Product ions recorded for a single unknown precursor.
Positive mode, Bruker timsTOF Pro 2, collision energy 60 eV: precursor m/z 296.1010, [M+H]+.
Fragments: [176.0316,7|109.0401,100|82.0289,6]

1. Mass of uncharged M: 295.0932
2. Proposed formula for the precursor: C14H13F3N3O+
3. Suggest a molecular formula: C14H12F3N3O
4. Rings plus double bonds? 9
5. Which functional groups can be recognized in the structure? amide; benzene ring; pyrazole; trifluoromethyl
6. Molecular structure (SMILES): Cn1cc(C(=O)N2CCc3c2cccc3C(F)(F)F)cn1
7. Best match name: 1-(1-methyl-1H-pyrazole-4-carbonyl)-4-(trifluoromethyl)-2,3-dihydro-1H-indole
